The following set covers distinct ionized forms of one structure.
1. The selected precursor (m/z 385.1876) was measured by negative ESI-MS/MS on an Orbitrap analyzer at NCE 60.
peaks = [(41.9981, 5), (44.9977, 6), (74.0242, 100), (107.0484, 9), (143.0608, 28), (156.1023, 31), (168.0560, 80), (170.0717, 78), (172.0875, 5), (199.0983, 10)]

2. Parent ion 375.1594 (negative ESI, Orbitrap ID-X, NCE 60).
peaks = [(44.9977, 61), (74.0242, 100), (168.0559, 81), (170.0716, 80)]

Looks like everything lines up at 340.1894 from 385.1876 as [M+HCOO]-; 340.1900 from 375.1594 as [M+Cl]- neutral.
Top-ranked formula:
C19H24N4O2
Major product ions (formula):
from the [M+Cl]- precursor, 170.0716 C10H8N3-; 74.0242 C2H4NO2-
Any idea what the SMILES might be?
O=C(COC1CCCCC1)N1CCc2[nH]cnc2C1c1cccnc1
